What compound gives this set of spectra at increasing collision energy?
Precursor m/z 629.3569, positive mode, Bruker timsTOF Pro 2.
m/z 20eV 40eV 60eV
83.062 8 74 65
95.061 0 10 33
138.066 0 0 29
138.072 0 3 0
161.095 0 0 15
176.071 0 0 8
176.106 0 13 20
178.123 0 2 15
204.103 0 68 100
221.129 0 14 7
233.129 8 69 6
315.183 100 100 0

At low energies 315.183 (C17H23N4O2+) dominates the spectrum; 204.103 (C12H14NO2+) does so at high energies.
{"adduct": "[2M+H]+", "formula": "C17H22N4O2", "smiles": "Cc1n[nH]cc1CNC(=O)N1CCC(c2ccc(O)cc2)CC1"}
